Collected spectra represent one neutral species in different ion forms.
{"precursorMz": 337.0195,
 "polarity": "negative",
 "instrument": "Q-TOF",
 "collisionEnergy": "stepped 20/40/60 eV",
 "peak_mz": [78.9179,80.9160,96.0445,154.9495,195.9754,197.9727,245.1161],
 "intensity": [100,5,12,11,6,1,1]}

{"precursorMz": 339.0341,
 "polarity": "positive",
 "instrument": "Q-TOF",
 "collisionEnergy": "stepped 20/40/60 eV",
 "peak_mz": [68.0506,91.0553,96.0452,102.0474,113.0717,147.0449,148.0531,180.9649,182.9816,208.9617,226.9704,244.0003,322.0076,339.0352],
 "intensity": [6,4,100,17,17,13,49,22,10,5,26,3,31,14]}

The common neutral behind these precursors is 338.0268 from 337.0195 as [M-H]-; 338.0268 from 339.0341 as [M+H]+.
FORMULA	C14H15BrN2O3
FRAGMENTS	from the [M-H]- precursor, 195.9754 C8H7BrN-; 154.9495 C6H4Br-; 96.0445 C5H6NO-; 78.9179 Br-
SMILES	Cc1nocc1CNC(C)(C(=O)O)c1cccc(Br)c1
